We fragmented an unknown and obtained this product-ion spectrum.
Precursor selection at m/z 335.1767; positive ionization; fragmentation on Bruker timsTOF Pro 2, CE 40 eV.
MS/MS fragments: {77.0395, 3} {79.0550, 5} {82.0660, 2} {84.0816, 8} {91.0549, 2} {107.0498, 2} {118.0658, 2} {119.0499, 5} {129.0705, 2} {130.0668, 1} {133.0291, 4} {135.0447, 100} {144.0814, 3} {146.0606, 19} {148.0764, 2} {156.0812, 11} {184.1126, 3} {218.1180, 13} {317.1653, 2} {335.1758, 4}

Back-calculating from [M+H]+, 335.1767 - 1.0073 yields a neutral mass of 334.1694 Da.
Formula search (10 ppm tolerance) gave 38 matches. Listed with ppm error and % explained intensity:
C18H23FN2O3 +0.5 ppm, 100%
C21H22N2O2 +3.9 ppm, 99%
C18H26N2O2S -6.2 ppm, 99%
Tied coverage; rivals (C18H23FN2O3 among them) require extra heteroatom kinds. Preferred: C21H22N2O2, +3.9 ppm, RDBE 12.
Assign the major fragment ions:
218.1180 C13H16NO2+, loss of C8H7N
156.0812 C11H10N+, loss of C10H13NO2
146.0606 C9H8NO+, loss of C12H15NO
135.0447 C8H7O2+, loss of C13H16N2
119.0499 C8H7O+, loss of C13H16N2O
84.0816 C5H10N+, loss of C16H13NO2; tetrahydropyridinium (piperidine type)
79.0550 C6H7+, loss of C15H16N2O2
Fragments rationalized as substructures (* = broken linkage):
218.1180 *C1CCN(Cc2ccccc2C(=O)O)CC1
135.0447 *Cc1ccccc1C(=O)O
119.0499 *Cc1ccccc1C(*)=O
84.0816 *C1CCN(*)CC1
Result: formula C21H22N2O2, SMILES c1ccc2c(C3CCN(Cc4ccccc4C(=O)O)CC3)c[nH]c2c1
